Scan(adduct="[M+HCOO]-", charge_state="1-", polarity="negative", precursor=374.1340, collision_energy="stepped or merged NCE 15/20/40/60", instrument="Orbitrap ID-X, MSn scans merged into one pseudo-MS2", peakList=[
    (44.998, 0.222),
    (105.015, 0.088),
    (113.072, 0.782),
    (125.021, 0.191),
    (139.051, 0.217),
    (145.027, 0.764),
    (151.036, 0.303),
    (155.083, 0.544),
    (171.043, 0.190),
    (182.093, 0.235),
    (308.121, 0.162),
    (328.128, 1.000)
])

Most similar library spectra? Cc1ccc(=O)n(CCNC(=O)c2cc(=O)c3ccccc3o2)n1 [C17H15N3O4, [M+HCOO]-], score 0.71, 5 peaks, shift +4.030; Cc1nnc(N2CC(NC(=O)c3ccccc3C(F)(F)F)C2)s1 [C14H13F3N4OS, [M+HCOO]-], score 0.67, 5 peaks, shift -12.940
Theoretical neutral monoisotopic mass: 329.1351
MolecularFormula: C15H18F3N3O2
Which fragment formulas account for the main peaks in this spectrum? 328.128 C15H17F3N3O2-, 155.083 C7H11N2O2-, 151.036 C9H5F2-, 145.027 C7H4F3-, 113.072 C5H9N2O-
What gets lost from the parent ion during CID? CH2O2 (formic acid from the adduct) to 328.128
Proposed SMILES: C1(NC(=O)CNC(=O)CC(N)Cc2cc(F)c(F)cc2F)CC1
